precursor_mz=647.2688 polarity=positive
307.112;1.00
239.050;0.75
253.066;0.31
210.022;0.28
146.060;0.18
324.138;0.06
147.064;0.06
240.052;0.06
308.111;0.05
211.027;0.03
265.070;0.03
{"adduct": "[2M+H]+", "formula": "C15H21N3O3S", "groups": "lactam; primary amine; sulfonamide; benzene ring; piperidine", "smiles": "CC1CC(N)CCN1S(=O)(=O)c1ccc2c(c1)C(=O)NCC2", "instrument": "Bruker timsTOF Pro 2", "collision_energy": "60 eV", "ccs": "245.2"}
